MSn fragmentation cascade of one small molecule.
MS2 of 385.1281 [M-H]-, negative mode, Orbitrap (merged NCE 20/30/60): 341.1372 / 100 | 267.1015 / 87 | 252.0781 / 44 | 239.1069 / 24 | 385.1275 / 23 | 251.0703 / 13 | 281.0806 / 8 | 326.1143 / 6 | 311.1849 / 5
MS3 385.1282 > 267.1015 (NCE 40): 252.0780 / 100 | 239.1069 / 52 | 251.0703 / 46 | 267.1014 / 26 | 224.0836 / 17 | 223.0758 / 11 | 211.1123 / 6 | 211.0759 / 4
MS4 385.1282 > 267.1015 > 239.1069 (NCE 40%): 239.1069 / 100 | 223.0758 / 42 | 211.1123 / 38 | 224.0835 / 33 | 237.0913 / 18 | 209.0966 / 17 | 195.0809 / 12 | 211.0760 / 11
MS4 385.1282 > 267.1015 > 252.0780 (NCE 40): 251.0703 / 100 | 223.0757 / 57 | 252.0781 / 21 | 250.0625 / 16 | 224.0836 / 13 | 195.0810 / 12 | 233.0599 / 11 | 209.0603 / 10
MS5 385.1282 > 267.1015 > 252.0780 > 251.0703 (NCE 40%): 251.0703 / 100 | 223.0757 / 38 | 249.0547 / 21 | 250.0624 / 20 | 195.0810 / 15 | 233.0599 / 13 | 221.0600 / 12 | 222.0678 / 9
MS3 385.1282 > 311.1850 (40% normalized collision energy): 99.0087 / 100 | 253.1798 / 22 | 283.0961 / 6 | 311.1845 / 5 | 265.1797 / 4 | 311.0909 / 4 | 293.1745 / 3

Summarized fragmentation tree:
C21H21O7- -(C4H6O4)-> C17H15O3- -(CO)-> C16H15O2-
C21H21O7- -(C4H6O4)-> C17H15O3- -(CH3)-> C16H12O3- -(H)-> C16H11O3-
1. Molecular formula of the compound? C21H22O7
2. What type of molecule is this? Oxasteroids and derivatives
3. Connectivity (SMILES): COCC1OC(=O)c2coc3c2C1(C)C1=C(C3=O)C2CCC(=O)C2(C)CC1O
